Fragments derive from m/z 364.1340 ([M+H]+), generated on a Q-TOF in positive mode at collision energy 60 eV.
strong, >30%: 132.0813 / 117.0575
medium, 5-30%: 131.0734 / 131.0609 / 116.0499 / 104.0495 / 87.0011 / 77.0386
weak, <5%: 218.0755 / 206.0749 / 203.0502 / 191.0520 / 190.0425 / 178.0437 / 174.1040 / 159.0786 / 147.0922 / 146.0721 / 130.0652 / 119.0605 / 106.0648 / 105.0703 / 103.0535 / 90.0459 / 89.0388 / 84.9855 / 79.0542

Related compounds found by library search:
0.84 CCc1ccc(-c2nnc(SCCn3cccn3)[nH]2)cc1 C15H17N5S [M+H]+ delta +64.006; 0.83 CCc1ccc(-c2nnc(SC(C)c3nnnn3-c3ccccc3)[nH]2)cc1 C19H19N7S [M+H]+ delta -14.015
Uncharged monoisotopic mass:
363.1266
Which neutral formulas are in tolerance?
C18H17N7S (+0.3 ppm), C19H23Cl2N3 (-0.5 ppm), C19H19F2NO4 (-4.1 ppm), C20H17F4NO (+5.8 ppm); 92 CHNOPSFCl formulas within 10 ppm
Proposed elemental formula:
C18H17N7S
Interpreted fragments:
146.0721 C8H8N3+, 105.0703 C8H9+, 77.0386 C6H5+
Structure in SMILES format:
CCc1ccc(-c2nc(SCc3nnnn3-c3ccccc3)n[nH]2)cc1
